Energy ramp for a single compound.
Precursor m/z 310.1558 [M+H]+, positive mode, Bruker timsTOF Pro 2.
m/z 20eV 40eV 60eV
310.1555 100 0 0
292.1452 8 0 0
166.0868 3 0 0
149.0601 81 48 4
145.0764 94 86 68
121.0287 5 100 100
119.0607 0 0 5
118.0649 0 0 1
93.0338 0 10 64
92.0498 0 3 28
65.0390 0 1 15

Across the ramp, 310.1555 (C18H20N3O2+) is the base peak at the low end and 121.0287 (C7H5O2+) at the high end.
Formula	C18H19N3O2
Smiles	CCOc1ccc(C(=O)NCCc2nc3ccccc3[nH]2)cc1
